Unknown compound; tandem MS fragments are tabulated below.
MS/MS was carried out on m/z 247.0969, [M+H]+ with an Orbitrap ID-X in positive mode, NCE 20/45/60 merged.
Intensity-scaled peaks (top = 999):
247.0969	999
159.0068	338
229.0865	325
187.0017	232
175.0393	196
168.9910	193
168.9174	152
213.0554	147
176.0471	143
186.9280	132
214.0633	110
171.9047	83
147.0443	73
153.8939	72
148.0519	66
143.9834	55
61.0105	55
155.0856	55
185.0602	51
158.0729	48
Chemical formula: C14H14O4
Annotation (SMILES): CC1(C)Oc2cc3oc(=O)ccc3cc2CC1O
Name: Decursinol
